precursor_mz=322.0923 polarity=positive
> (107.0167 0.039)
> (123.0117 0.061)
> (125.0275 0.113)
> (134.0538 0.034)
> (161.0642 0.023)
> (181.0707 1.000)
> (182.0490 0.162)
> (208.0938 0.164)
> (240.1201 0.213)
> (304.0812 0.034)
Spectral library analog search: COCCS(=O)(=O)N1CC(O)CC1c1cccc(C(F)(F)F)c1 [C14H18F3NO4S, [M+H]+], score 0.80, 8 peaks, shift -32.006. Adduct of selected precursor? [M+H]+. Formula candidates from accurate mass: C10H12N9O2P (-0.4 ppm), C13H17F2NO4S (+1.2 ppm), C16H19NO2S2 (-2.2 ppm), C10H18F3NO5S (-2.4 ppm), C9H21Cl2N3O5 (-2.5 ppm); 63 CHNOPSFCl formulas within 10 ppm. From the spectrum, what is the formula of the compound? C13H17F2NO4S. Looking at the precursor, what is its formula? C13H18F2NO4S+. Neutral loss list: H2O (water) to 304.0812. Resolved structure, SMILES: COCCS(=O)(=O)N1CC(O)CC1c1cc(F)ccc1F. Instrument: Bruker timsTOF Pro 2. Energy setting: 20 eV. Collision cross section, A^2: 160.1.
